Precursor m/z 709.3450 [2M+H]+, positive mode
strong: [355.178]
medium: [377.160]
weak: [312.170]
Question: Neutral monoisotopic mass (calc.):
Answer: 354.1692
Question: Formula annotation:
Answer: C19H22N4O3
Question: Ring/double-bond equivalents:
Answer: 11
Question: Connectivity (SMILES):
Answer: COc1ccc2[nH]cc(CC(=O)N3CCCCCC3c3ncon3)c2c1
Question: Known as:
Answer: 2-(5-methoxy-1H-indol-3-yl)-1-[2-(1,2,4-oxadiazol-3-yl)azepan-1-yl]ethan-1-one
Question: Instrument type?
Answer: Bruker timsTOF Pro 2
Question: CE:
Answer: 20 eV
Question: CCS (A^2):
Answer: 250.1
